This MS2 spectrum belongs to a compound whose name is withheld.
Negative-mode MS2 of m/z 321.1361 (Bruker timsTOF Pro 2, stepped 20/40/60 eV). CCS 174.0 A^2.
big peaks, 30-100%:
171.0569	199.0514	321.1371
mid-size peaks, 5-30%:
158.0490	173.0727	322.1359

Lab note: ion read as [M-H]-, so M = 321.1361 + 1.0073 = 322.1434 Da.
Note: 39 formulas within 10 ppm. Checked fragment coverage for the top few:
C18H18N4O2 +1.2 ppm, 90%
C15H19FN4O3 -2.3 ppm, 90%
C13H19ClN8 +3.9 ppm, 90%
Fragment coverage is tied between C18H18N4O2 and C13H19ClN8; the assignment is C18H18N4O2 (+1.2 ppm, RDBE 12).
Product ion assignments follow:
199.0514 C11H7N2O2-, loss of C7H10N2
173.0727 C10H9N2O-, loss of C8H8N2O
171.0569 C10H7N2O-, loss of C8H10N2O
158.0490 C9H6N2O-, loss of C9H11N2O
Substructures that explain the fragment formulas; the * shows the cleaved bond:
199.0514 *C(=O)CCc1nc2ccccc2c(=O)[nH]1
173.0727 *CCc1nc2ccccc2c(=O)[nH]1
171.0569 *CCc1nc2ccccc2c(=O)[nH]1
158.0490 *Cc1nc2ccccc2c(=O)[nH]1
The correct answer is N-[(3-methylpyridin-2-yl)methyl]-3-(4-oxo-3,4-dihydroquinazolin-2-yl)propanamide, C18H18N4O2, SMILES Cc1cccnc1CNC(=O)CCc1nc2ccccc2c(=O)[nH]1.
